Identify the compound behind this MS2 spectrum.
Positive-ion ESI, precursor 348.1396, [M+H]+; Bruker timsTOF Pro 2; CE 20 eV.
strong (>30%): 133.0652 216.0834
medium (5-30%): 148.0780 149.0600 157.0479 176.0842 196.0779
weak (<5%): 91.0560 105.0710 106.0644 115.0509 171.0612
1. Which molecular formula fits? C19H19F2NO3
2. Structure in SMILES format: O=C(CCc1ccc(OC(F)F)cc1)NC1c2ccccc2CC1O
